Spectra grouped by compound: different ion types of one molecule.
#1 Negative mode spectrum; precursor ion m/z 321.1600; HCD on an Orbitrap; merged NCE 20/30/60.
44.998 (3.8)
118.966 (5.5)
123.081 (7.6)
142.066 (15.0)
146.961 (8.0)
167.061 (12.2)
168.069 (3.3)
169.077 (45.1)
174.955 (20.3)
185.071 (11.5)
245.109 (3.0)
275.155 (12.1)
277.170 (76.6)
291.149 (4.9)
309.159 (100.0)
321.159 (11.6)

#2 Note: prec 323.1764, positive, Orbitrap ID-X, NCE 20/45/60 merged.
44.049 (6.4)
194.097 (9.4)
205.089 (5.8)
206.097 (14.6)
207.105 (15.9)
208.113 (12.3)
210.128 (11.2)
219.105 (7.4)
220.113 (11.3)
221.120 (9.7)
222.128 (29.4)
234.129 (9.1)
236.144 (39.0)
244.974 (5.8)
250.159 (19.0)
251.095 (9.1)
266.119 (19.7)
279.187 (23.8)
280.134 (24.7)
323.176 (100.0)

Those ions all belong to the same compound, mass 322.1673 from 321.1600 as [M-H]-, 322.1691 from 323.1764 as [M+H]+.
Formula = C20H22N2O2
Fragments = from the [M+H]+ precursor, 280.134 C18H18NO2+, 279.187 C19H23N2+, 266.119 C17H16NO2+, 236.144 C17H18N+, 222.128 C16H16N+
Smiles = CCC12C=C(C(=O)O)n3c4c(c5ccccc53)CCN(CCC1)C42
Name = Apovincaminic acid
